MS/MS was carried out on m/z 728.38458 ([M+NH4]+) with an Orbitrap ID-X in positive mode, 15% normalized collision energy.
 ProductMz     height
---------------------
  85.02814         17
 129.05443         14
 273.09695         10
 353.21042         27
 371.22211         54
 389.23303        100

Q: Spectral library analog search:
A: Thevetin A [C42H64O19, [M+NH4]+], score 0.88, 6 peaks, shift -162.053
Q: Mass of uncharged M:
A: 710.3514
Q: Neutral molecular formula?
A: C36H54O14
Q: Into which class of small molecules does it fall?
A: Lipids and lipid-like molecules > Steroids and steroid derivatives > Steroid lactones
Q: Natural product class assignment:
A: Terpenoids > Steroids
Q: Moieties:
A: lactone; aldehyde; alcohol; methoxy; glycoside; steroid-type tetracycle
Q: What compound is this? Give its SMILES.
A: COC1C(O)C(OC2CCC3(C=O)C(CCC4C3CCC3(C)C(C5=CC(=O)OC5)CCC43O)C2)OC(C)C1OC1OC(CO)C(O)C(O)C1O
Q: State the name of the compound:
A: Boivinide A
Q: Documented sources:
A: Strophanthus boivinii, Apocynum cannabinum
